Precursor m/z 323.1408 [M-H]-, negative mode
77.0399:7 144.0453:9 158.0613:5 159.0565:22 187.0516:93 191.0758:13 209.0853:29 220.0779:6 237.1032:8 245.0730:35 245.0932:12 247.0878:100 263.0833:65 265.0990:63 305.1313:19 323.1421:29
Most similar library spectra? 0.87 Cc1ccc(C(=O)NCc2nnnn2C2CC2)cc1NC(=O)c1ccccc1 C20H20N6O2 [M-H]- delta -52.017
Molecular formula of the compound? C19H20N2O3
What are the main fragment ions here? 263.0833 C16H11N2O2-; 247.0878 C16H11N2O-; 187.0516 C10H7N2O2-
Structure, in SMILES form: COC1CN(C(=O)c2ccc(C)c(NC(=O)c3ccccc3)c2)C1
MS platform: Bruker timsTOF Pro 2
Which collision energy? 40 eV
Collision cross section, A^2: 183.8
